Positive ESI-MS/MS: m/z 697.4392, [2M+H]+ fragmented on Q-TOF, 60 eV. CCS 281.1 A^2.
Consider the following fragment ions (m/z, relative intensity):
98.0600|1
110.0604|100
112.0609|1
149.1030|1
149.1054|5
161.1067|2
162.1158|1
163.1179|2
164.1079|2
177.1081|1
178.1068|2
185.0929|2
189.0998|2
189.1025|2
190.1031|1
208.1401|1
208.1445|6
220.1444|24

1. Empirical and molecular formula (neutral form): C18H28N4O3
2. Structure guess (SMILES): N(CC1CC(=O)N(C)C1c1c(C)nn(C)c1C)C(=O)COCC1CC1
